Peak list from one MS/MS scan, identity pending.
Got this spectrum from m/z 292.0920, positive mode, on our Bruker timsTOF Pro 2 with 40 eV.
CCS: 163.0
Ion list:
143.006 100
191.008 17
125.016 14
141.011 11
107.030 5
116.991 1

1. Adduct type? [M+H]+
2. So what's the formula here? C13H16ClF2NO2
3. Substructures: secondary amine; benzene ring; aryl chloride
4. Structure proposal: FC(F)Oc1ccc(Cl)cc1CNCC1CCCO1
